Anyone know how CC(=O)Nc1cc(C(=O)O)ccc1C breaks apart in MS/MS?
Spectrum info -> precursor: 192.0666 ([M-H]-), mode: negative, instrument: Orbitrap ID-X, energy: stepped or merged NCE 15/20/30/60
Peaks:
148.0762|100 "C9H10NO-"
58.0293|27 "C2H4NO-"
106.0657|16 "C7H8N-"
192.0661|15 "C10H10NO3-"
41.9981|10 "CNO-"
41.0028|2 "C2HO-"
